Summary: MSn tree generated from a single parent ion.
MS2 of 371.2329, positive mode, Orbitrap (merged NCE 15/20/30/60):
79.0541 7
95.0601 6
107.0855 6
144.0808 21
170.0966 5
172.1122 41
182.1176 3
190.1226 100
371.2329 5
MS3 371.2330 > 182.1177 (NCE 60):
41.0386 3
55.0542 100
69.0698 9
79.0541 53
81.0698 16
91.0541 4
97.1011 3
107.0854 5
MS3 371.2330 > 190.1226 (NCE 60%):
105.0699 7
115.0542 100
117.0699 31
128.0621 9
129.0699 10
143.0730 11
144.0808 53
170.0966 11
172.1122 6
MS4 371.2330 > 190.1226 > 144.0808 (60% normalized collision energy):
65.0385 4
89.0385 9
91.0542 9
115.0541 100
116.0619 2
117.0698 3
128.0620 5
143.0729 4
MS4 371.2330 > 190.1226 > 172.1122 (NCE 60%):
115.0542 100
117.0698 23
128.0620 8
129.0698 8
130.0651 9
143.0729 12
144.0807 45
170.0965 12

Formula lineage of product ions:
C22H31N2O3+ -(C12H15NO)-> C10H16NO2+
C22H31N2O3+ -(C10H15NO2)-> C12H16NO+ -(C2H6O)-> C10H10N+
C22H31N2O3+ -(C10H15NO2)-> C12H16NO+ -(H2O)-> C12H14N+
Determine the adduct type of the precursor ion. [M+H]+. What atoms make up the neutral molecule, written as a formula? C22H30N2O3. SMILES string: O=C(CCC1CCCC1)NCC(=O)N1CCCC2(C1)OCc1ccccc12.
